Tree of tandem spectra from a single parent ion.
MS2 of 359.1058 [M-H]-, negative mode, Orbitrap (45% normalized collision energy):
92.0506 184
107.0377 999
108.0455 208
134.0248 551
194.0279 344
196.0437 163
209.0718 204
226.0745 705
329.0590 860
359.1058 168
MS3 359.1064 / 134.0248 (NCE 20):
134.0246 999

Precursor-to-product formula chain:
C18H19N2O4S-, minus C11H15NO2S gives C7H4NO2-
formula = C18H20N2O4S
smiles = CCOc1ccccc1NC(=O)c1ccccc1NS(=O)(=O)C1CC1
